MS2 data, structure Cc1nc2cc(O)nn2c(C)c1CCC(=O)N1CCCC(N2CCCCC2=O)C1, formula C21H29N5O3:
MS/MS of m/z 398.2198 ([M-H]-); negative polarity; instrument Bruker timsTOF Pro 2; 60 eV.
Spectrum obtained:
92.048(2)
96.043(3)
96.046(4) "C5H6NO-"
98.061(100) "C5H8NO-"
117.045(3)
146.072(15) "C8H8N3-"
161.071(2) "C9H9N2O-"
162.067(15) "C8H8N3O-"
174.067(35) "C9H8N3O-"
175.075(26)
181.133(3) "C10H17N2O-"
216.078(5) "C11H10N3O2-"
CCS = 191.4
